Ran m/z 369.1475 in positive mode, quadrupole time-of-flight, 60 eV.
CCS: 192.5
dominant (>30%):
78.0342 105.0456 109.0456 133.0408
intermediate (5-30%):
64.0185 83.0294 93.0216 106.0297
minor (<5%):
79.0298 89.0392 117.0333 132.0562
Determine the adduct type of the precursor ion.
[M+H]+
Deduce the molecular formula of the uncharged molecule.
C18H17FN6O2
Q: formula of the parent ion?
C18H18FN6O2+
Report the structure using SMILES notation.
Cn1nnc2cc(C(=O)NC3CCN(Cc4ccc(F)cc4)C3=O)cnc21
